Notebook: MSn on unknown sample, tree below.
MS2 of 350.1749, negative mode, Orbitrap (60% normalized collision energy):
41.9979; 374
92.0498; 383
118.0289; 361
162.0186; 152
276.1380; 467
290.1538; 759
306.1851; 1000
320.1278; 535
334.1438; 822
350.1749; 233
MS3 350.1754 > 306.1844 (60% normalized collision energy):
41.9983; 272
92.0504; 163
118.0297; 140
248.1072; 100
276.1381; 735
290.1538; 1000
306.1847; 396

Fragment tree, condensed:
C22H24NO3- -(CO2)-> C21H24NO-
Precursor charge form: [M-H]-. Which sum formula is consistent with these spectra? C22H25NO3. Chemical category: Benzenoids > Benzene and substituted derivatives > Anilides. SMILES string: CC1(C)CCC(C)(C)c2cc(C(=O)Nc3ccc(C(=O)O)cc3)ccc21. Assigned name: 4-{[(5,5,8,8-Tetramethyl-5,6,7,8-tetrahydronaphthalen-2-yl)carbonyl]amino}benzoic acid.
